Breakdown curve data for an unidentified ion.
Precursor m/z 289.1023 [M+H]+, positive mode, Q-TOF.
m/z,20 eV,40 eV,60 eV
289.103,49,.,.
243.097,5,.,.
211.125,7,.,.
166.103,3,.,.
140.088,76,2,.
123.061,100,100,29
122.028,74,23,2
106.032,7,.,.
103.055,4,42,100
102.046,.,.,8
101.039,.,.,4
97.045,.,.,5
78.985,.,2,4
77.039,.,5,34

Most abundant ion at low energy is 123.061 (C8H8F+); at high energy it is 103.055 (C8H7+).
1. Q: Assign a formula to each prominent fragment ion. 140.088 C8H11FN+; 123.061 C8H8F+; 122.028 C3H8NO2S+; 103.055 C8H7+; 77.039 C6H5+
2. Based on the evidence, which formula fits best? C12H17FN2O3S
3. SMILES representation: O=C(NCCc1ccc(F)cc1)C(C)NS(C)(=O)=O
4. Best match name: N-[2-(4-fluorophenyl)ethyl]-2-methanesulfonamidopropanamide
